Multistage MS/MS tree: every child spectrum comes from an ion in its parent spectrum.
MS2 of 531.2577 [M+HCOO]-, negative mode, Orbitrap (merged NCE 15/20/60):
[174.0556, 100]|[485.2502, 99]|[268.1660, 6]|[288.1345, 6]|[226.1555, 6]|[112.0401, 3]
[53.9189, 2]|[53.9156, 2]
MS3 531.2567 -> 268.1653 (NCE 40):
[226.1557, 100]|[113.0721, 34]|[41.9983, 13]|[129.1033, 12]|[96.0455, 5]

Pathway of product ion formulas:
C25H35N6O7- -(C14H15O5)-> C11H20N6O2-
{"formula": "C24H34N6O5", "smiles": "CC(=O)NC(CC(C)C)C(=O)NC(CCCN=C(N)N)C(=O)Nc1ccc2c(C)cc(=O)oc2c1", "name": "Ac-Leu-Arg-AMC"}
